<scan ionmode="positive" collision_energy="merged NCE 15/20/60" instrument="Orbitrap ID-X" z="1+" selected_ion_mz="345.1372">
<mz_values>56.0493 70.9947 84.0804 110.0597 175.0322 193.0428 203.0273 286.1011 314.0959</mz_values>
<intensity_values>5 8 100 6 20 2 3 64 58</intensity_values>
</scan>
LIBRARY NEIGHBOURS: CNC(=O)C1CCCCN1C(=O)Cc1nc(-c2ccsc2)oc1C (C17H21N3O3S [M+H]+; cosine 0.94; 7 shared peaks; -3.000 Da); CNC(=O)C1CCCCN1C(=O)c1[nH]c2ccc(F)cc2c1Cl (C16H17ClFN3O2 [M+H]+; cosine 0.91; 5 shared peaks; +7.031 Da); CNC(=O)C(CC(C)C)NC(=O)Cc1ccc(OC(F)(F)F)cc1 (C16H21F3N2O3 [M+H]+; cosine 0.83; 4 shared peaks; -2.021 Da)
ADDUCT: [M+H]+
CANDIDATE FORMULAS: C17H20N4O2S (-2.2 ppm), C9H19ClF2N8O2 (+3.4 ppm), C11H25ClN4O4S (+4.1 ppm), C13H23ClF2N2O4 (-4.4 ppm), C9H18F6N4O3 (+4.7 ppm); 36 CHNOPSFCl formulas within 5 ppm
FORMULA: C17H20N4O2S
FRAGMENTS: 314.0959 C16H16N3O2S+; 286.1011 C15H16N3OS+; 203.0273 C10H7N2OS+; 175.0322 C9H7N2S+; 110.0597 C6H8NO+; 84.0804 C5H10N+; 56.0493 C3H6N+
DIAGNOSTIC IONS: 84.0804 = tetrahydropyridinium (piperidine type)
SMILES: N(C)C(=O)C1CCCCN1C(=O)Cc1csc(-c2cccnc2)n1
